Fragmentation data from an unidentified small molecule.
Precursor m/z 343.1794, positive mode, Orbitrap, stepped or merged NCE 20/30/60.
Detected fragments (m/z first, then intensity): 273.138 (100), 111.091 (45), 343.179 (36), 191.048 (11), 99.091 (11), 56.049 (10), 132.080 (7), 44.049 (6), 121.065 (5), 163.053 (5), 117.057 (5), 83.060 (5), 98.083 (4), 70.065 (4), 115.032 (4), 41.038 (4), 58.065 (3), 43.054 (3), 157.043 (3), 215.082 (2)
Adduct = [M+H]+
Formula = C15H26N4O3S
Smiles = CCn1cc(S(=O)(=O)N2CCCN(C(=O)C(C)C)CC2)nc1C
